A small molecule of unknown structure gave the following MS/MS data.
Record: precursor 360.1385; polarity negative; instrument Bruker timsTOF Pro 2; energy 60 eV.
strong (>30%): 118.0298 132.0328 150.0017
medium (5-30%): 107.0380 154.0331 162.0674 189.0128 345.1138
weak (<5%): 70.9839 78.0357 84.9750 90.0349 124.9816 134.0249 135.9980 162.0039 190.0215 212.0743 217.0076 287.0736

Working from [M-H]-: M = 360.1385 + 1.0073 = 361.1458 Da.
Tolerance 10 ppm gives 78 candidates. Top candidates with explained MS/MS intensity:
C18H23N3O3S -0.7 ppm, 98%
C13H24ClN7OS +1.7 ppm, 95%
C12H24N7O2PS +2.2 ppm, 98%
C11H23N9OS2 -2.6 ppm, 95%
C11H20FN9O2S +3.6 ppm, 98%
Result: C18H23N3O3S (-0.7 ppm, RDBE 9). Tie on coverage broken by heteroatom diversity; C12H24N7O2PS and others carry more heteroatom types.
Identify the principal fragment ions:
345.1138 C17H19N3O3S-, loss of a methyl radical (CH3)
189.0128 C9H5N2OS-, loss of C9H17NO2
150.0017 C7H4NOS-, loss of C11H18N2O2
107.0380 C6H5NO-, loss of C12H17N2O2S
Fragments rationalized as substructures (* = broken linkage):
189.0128 *Oc1ccc(Nc2nc(*)cs2)cc1
107.0380 *Nc1ccc(O*)cc1
Verdict: 2-(1-{2-[(4-methoxyphenyl)amino]-1,3-thiazole-4-carbonyl}pyrrolidin-2-yl)propan-2-ol, formula C18H23N3O3S, SMILES c1cc(OC)ccc1Nc1nc(C(=O)N2CCCC2C(C)(C)O)cs1.
